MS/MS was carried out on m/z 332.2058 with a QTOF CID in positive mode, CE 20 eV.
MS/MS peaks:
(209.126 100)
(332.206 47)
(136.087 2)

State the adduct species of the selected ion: [M+H]+
Computed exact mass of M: 331.1984
Which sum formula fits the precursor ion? C15H25F3N5+
What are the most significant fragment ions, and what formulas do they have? 209.126 C9H16F3N2+
Composition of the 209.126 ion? C9H16F3N2+
Proposed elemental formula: C15H24F3N5
Groups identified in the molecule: tertiary amine, piperazine, trifluoromethyl
Please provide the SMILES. n1nc(C2CC2)n(C)c1CN1CCN(CC(F)(F)F)CC1(C)C
Compound: 1-[(5-cyclopropyl-4-methyl-4H-1,2,4-triazol-3-yl)methyl]-2,2-dimethyl-4-(2,2,2-trifluoroethyl)piperazine
